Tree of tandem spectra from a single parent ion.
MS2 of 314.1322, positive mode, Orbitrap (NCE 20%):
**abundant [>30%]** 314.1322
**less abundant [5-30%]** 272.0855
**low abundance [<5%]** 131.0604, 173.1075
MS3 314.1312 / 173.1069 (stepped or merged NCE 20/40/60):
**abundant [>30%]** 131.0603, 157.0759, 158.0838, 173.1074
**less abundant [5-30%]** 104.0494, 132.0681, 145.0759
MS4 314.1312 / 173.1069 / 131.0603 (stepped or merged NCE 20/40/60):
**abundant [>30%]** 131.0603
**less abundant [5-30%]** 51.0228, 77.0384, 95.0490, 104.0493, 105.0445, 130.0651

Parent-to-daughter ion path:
C17H20N3OS+, minus C6H7NOS gives C11H13N2+, minus C3H6 gives C8H7N2+
Q: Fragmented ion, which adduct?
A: [M+H]+
Q: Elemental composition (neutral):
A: C17H19N3OS
Q: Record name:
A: 5-METHYL-N-{[1-(PROPAN-2-YL)-1H-1,3-BENZODIAZOL-5-YL]METHYL}THIOPHENE-2-CARBOXAMIDE
Q: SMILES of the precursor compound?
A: Cc1ccc(C(=O)NCc2ccc3c(c2)ncn3C(C)C)s1
